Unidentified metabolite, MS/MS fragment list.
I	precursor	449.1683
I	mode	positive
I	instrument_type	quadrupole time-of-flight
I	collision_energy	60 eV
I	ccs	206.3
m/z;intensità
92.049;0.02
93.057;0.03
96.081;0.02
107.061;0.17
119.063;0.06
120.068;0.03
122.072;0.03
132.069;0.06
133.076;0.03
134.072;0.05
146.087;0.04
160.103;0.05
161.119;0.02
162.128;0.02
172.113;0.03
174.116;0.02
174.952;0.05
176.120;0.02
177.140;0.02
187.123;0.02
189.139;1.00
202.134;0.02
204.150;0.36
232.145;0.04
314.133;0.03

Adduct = [M+H]+
Neutral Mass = 448.1603
Fragments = 204.150 C12H18N3+; 189.139 C12H17N2+; 134.072 C7H8N3+; 132.069 C8H8N2+; 107.061 C6H7N2+
Formula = C21H28N4O3S2
Name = N-{[6-(azepan-1-yl)pyridin-3-yl]methyl}-3-(pyrrolidine-1-sulfonyl)thiophene-2-carboxamide
Smiles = S(=O)(=O)(c1ccsc1C(=O)NCc1ccc(N2CCCCCC2)nc1)N1CCCC1
